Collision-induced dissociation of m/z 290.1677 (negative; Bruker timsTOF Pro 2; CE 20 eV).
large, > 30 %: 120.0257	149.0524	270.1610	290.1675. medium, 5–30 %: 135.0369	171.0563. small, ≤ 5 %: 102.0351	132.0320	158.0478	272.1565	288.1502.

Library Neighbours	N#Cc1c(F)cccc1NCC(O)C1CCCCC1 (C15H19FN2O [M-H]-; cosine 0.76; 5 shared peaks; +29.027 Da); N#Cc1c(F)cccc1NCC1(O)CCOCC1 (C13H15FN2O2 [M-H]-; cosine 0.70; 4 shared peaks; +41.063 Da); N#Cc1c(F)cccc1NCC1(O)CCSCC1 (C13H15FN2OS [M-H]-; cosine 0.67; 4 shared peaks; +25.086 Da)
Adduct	[M-H]-
Formula	C16H22FN3O
Fragments	270.1610 C16H20N3O-; 149.0524 C8H6FN2-; 120.0257 C7H3FN-
Smiles	CC1CCN(CC(O)CNc2ccc(C#N)cc2F)CC1
Name	3-fluoro-4-{[2-hydroxy-3-(4-methylpiperidin-1-yl)propyl]amino}benzonitrile
